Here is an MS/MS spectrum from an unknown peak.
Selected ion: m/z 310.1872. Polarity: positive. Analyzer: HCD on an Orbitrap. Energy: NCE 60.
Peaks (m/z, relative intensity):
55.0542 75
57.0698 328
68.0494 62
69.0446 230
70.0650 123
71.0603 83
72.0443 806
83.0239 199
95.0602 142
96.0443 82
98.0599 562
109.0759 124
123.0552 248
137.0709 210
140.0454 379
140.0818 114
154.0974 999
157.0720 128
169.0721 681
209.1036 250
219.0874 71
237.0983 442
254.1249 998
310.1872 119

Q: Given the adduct [M+H]+, what is the neutral mass? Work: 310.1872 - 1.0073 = 309.1799 Da.
Accurate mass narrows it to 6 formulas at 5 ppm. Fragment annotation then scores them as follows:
C12H25F2N5S +0.2 ppm, 36%
C14H23N5O3 -0.5 ppm, 99%
C14H31NO2S2 +1.0 ppm, 51%
C9H24ClN9O +2.2 ppm, 68%
Formula C14H23N5O3 matches the most product ion signal (-0.5 ppm, 6 rings plus double bonds).
Peak-by-peak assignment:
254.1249 C10H16N5O3+, loss of butene (C4H8)
237.0983 C10H13N4O3+, loss of C4H11N
209.1036 C9H13N4O2+, loss of C5H11NO
169.0721 C6H9N4O2+, loss of C8H15NO
140.0454 C5H6N3O2+, loss of C9H18N2O
98.0599 C5H8NO+, loss of C9H16N4O2
95.0602 C5H7N2+, loss of C9H17N3O3
72.0443 C3H6NO+, loss of C11H18N4O2
57.0698 C4H9+, loss of C10H15N5O3; butyl cation
Give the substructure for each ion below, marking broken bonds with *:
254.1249 *NC(=O)C1CCN(c2nc(OC)nc(OC)n2)C1
237.0983 *C(=O)C1CCN(c2nc(OC)nc(OC)n2)C1
209.1036 *C1CCN(c2nc(OC)nc(OC)n2)C1
140.0454 *c1nc(OC)nc(OC)n1
Identified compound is N-tert-butyl-1-(4,6-dimethoxy-1,3,5-triazin-2-yl)pyrrolidine-3-carboxamide; C14H23N5O3; COc1nc(OC)nc(N2CCC(C(=O)NC(C)(C)C)C2)n1
